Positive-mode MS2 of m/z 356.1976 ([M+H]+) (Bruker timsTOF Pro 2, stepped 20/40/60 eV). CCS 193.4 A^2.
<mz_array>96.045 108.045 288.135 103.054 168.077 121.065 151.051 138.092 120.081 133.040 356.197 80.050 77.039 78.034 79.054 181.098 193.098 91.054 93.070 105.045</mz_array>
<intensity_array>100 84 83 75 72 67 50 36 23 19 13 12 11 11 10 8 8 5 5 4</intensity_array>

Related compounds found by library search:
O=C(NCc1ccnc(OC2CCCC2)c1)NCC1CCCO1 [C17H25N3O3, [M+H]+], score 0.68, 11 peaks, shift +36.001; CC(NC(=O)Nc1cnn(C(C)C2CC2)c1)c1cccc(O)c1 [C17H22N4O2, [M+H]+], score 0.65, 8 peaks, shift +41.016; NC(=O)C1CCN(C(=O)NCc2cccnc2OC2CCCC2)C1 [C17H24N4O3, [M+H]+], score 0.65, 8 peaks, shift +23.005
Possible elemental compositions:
C13H25N9OS (+0.1 ppm), C20H25N3O3 (+2.1 ppm), C14H27F2N3O5 (-4.4 ppm), C15H26ClN7O (+4.5 ppm), C16H31ClFNO4 (-6.3 ppm); 42 CHNOPSFCl formulas within 10 ppm
Best-fit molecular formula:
C20H25N3O3
Which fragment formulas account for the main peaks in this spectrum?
288.135 C15H18N3O3+, 168.077 C7H10N3O2+, 108.045 C6H6NO+, 103.054 C8H7+, 96.045 C5H6NO+
Title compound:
3-{[6-(cyclopentyloxy)pyridin-3-yl]methyl}-1-(2-hydroxy-1-phenylethyl)urea
In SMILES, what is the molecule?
O=C(NCc1ccc(OC2CCCC2)nc1)NC(CO)c1ccccc1
